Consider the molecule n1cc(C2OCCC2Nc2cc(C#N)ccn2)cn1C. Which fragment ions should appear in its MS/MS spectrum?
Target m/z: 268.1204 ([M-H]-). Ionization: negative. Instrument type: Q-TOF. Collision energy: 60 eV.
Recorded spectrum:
81.0465; I=100 [C4H5N2-]
91.0309; I=83 [C5H3N2-]
118.0405; I=16 [C6H4N3-]
158.0364; I=11 [C8H4N3O-]
142.0403; I=6 [C8H4N3-]
65.0149; I=6 [C3HN2-]
103.0288; I=5 [C6H3N2-]
115.0311; I=2 [C7H3N2-]
